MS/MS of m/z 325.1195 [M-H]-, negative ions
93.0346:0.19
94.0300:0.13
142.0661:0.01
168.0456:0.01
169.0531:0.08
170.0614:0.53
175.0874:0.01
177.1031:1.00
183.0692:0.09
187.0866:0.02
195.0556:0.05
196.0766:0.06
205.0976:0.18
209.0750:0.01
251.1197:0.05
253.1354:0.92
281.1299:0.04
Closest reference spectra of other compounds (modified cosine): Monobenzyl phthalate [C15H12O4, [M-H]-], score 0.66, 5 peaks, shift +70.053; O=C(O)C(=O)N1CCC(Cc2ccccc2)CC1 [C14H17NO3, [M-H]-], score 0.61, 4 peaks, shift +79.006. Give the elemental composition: C18H18N2O4. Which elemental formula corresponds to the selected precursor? C18H17N2O4-. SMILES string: O=C(O)C1CCCCN1C(=O)c1cc(Oc2ccccc2)ccn1. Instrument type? Bruker timsTOF Pro 2. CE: 40 eV. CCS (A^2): 175.8.
